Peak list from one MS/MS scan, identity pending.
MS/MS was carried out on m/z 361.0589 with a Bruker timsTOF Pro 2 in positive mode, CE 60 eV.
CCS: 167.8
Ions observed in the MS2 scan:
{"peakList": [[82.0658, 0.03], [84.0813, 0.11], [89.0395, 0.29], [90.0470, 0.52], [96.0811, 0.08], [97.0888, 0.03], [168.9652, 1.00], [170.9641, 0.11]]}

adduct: [M+H]+
neutral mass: 360.0507
fragments: 168.9652 C7H6Br+; 90.0470 C7H6+; 89.0395 C7H5+
formula: C14H21BrN2O2S
rdbe: 5
groups: secondary amine; sulfonamide; benzene ring; piperidine; aryl bromide
smiles: CNCC1CCN(S(=O)(=O)c2cccc(C)c2Br)CC1
